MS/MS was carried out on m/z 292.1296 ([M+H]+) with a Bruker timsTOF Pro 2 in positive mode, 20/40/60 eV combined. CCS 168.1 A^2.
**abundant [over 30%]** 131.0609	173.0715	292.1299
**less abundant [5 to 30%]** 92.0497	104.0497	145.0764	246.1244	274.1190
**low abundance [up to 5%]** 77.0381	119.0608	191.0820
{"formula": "C14H17N3O4", "name": "3-[3-(1H-1,3-benzodiazol-2-yl)propanamido]-2-hydroxy-2-methylpropanoic acid", "smiles": "CC(O)(CNC(=O)CCc1nc2ccccc2[nH]1)C(=O)O"}
